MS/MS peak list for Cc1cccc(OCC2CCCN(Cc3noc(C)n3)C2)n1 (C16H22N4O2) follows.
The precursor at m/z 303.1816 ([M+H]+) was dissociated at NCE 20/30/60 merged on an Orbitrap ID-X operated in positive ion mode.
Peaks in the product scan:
strong: [140.082 [C6H10N3O+], 194.129 [C10H16N3O+]]
medium: [43.018 [C2H3O+], 44.049 [C2H6N+], 110.096 [C7H12N+], 303.182 [C16H23N4O2+]]
weak: [58.065 [C3H8N+], 219.149 [C13H19N2O+]]
